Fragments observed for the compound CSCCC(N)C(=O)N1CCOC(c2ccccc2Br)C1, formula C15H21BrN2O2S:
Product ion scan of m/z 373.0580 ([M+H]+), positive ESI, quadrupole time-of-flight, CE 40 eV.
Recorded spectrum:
104.053 / 210
104.063 / 28
118.066 / 39
119.073 / 36
130.065 / 51
144.081 / 55
145.091 / 56
163.099 / 60
196.984 / 63
197.992 / 125
224.007 / 167
242.017 / 999
325.055 / 65
CCS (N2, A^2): 179.2
